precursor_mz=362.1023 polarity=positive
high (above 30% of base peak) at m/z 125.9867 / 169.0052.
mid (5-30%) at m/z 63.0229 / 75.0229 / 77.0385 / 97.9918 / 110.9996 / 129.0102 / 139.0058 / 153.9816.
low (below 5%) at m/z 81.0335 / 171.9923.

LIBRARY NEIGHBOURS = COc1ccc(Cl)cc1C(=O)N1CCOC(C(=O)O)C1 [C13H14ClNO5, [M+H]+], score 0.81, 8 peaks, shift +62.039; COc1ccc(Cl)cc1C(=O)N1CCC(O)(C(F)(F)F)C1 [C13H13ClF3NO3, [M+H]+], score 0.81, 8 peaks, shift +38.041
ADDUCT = [M+H]+
FORMULA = C16H16ClN5O3
FRAGMENTS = 169.0052 C8H6ClO2+; 153.9816 C7H3ClO2+; 129.0102 C6H6ClO+; 125.9867 C6H3ClO+; 110.9996 C6H4Cl+; 97.9918 C5H3Cl+; 77.0385 C6H5+; 75.0229 C6H3+
DIAGNOSTIC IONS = 77.0385 = phenyl
RDBE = 11
SMILES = CC(C)n1nccc1-c1nnc(NC(=O)c2cc(Cl)ccc2OC)o1
INSTRUMENT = Orbitrap ID-X, MSn scans merged into one pseudo-MS2
COLLISION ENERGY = NCE 20/30/40/60 merged
